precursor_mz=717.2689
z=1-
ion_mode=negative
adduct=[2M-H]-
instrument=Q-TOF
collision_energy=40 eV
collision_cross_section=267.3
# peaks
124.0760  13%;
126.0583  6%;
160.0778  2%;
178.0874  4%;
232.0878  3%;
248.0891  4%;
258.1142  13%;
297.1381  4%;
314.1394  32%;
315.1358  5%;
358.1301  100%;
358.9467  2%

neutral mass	359.1369
formula	C19H21NO6
precursor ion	C38H41N2O12-
fragments	358.1301 C19H20NO6-, 314.1394 C18H20NO4-, 178.0874 C10H12NO2-, 124.0760 C7H10NO-
groups	carboxylic acid, amide, methoxy, benzene ring, furan
smiles	COc1ccc2c(c1)OCC(C(=O)N(C)Cc1cc(C(=O)O)c(C)o1)C2
name	5-{[1-(7-methoxy-3,4-dihydro-2H-1-benzopyran-3-yl)-N-methylformamido]methyl}-2-methylfuran-3-carboxylic acid
